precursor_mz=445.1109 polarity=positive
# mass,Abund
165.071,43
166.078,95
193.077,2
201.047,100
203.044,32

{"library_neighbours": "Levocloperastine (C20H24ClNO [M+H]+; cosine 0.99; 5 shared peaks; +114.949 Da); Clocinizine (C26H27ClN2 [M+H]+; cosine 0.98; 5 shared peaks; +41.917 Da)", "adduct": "[M+H]+", "candidate_formulas": "C17H14F2N10OS (-1.0 ppm), C11H28Cl2FN6O3PS (-1.4 ppm), C21H21ClN4O3S (+3.0 ppm), C16H26FO9PS (+3.8 ppm), C16H30ClN2O4PS2 (-8.3 ppm); 341 CHNOPSFCl formulas within 10 ppm", "formula": "C21H21ClN4O3S", "fragments": "166.078 C13H10+, 165.071 C13H9+", "smiles": "CN(C)S(=O)(=O)c1ccc(NC(=O)NC(c2ccccc2)c2cccc(Cl)c2)nc1", "instrument": "Bruker timsTOF Pro 2", "collision_energy": "40 eV", "ccs": "212.6"}
